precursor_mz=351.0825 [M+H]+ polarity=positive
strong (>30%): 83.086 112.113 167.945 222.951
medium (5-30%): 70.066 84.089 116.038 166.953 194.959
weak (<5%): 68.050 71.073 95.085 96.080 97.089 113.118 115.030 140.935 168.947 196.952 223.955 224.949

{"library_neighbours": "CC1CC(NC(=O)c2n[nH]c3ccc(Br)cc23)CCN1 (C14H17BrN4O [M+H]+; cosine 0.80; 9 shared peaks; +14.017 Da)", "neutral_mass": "350.0742", "formula": "C15H19BrN4O", "name": "5-bromo-N-(3,3-dimethylpiperidin-4-yl)-1H-indazole-3-carboxamide", "smiles": "C1CC(NC(=O)c2n[nH]c3ccc(Br)cc23)C(C)(C)CN1", "instrument": "Bruker timsTOF Pro 2", "collision_energy": "60 eV", "ccs": "179.1"}
